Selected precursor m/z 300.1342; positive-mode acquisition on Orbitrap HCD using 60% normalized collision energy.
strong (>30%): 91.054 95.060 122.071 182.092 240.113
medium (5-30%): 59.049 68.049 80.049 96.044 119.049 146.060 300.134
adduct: [M+H]+
formula: C16H17N3O3
smiles: COC(=O)C1CCn2c(nnc2C2Cc3ccccc3O2)C1
